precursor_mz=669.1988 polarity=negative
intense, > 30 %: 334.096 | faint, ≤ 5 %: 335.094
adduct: [2M-H]-
neutral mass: 335.1037
formula: C16H18ClN3O3
fragments: 334.096 C16H17ClN3O3-
rdbe: 9
instrument: Bruker timsTOF Pro 2
collision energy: 20 eV
ccs: 267.2
